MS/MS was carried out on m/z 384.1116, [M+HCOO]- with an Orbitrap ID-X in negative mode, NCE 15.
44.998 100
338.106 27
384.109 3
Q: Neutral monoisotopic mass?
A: 339.1138
Q: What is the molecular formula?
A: C19H18ClN3O
Q: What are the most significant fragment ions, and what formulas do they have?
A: 338.106 C19H17ClN3O-
Q: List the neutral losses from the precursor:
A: CH2O2 (formic acid from the adduct) to 338.106
Q: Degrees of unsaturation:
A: 12
Q: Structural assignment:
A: CC(NC(=O)Cc1cccn1-c1cccc(Cl)c1)c1cccnc1
